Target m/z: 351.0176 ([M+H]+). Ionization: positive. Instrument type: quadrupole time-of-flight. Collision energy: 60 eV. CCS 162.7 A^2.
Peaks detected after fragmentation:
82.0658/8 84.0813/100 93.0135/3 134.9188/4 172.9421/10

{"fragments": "84.0813 C5H10N+, 82.0658 C5H8N+", "diagnostic_ions": "84.0813 = tetrahydropyridinium (piperidine type)", "formula": "C12H16BrFN2O2S", "groups": "secondary amine; sulfonamide; benzene ring; piperidine; aryl fluoride; aryl bromide", "smiles": "c1(F)ccc(S(=O)(=O)N(C)C2CCNCC2)c(Br)c1", "name": "2-bromo-4-fluoro-N-methyl-N-(piperidin-4-yl)benzene-1-sulfonamide"}
